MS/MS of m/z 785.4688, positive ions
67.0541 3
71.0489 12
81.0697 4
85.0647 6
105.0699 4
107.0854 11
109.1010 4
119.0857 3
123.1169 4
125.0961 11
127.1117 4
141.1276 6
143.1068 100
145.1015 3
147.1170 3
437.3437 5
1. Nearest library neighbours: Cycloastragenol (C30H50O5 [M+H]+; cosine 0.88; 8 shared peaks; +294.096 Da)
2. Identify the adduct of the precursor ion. [M+H]+
3. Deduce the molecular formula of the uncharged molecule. C41H68O14
4. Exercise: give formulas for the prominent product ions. 143.1068 C8H15O2+; 125.0961 C8H13O+; 71.0489 C4H7O+
5. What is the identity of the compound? Astragaloside III
6. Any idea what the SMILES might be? C12C(O)CC3C4(C)CC(O)C(C5(C)CCC(C(C)(C)O)O5)C4(C)CCC34CC14CCC(OC1OCC(O)C(O)C1OC1OC(CO)C(O)C(O)C1O)C2(C)C
7. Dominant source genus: Astragalus
8. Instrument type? Orbitrap ID-X
9. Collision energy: NCE 15/20/60 merged
